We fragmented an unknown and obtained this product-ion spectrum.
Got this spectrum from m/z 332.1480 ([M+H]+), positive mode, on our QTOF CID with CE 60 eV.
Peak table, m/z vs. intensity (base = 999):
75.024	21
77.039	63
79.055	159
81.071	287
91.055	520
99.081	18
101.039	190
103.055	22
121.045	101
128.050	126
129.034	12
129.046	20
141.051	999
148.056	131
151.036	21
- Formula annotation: C16H20F3NO3
- Structural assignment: C(CO)(NC(=O)C1(O)CCCCC1)c1ccccc1C(F)(F)F
